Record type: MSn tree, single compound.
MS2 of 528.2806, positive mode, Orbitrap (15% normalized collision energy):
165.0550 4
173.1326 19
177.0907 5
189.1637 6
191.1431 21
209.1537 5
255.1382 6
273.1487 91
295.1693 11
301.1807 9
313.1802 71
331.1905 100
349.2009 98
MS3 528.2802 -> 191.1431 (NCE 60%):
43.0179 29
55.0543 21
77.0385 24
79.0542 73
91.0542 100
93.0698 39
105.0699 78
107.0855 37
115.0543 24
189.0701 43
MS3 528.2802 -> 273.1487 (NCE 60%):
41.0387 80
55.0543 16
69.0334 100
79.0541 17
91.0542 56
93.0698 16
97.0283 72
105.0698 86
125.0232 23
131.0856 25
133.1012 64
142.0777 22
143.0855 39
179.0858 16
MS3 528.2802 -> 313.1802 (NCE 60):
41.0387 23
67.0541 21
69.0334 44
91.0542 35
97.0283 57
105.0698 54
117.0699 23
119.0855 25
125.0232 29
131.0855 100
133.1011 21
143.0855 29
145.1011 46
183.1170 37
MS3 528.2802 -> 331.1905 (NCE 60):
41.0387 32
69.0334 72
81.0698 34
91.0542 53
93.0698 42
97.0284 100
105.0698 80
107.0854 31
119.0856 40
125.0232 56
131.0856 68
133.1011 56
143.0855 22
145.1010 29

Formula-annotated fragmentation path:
C26H42NO10+ -(C13H23NO9)-> C13H19O+
C26H42NO10+ -(C9H21NO7)-> C17H21O3+
C26H42NO10+ -(C6H17NO7)-> C20H25O3+
C26H42NO10+ -(C6H15NO6)-> C20H27O4+
1. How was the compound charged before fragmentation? [M+NH4]+
2. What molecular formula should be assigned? C26H38O10
3. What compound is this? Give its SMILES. C=C1CCC2C(C)(CO)C(OC3OC(CO)C(O)C(O)C3O)CCC2(C)C1C(=O)CC1=CCOC1=O
